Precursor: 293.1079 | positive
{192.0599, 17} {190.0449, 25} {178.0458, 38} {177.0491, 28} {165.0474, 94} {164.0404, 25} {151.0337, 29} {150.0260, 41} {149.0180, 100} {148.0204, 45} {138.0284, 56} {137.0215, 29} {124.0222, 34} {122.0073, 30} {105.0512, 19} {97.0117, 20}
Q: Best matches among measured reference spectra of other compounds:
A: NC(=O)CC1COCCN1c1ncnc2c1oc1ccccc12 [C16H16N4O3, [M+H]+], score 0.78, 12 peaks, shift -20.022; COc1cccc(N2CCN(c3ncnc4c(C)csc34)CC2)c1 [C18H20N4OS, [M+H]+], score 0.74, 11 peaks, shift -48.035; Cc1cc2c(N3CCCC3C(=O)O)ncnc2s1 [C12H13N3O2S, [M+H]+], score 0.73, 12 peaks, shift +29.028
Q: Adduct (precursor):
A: [M+H]+
Q: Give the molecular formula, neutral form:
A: C13H16N4O2S
Q: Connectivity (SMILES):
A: Cc1csc2c(N3CCOCC3CC(N)=O)ncnc12
Q: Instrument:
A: Bruker timsTOF Pro 2
Q: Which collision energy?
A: 60 eV
Q: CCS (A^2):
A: 161.4
